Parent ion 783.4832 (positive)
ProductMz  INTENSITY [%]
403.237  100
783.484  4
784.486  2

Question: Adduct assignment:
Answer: [2M+Na]+
Question: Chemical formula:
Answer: C24H32N2O2
Question: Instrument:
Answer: Bruker timsTOF Pro 2
Question: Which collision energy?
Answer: 20/40/60 eV combined
Question: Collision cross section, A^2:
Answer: 277.7
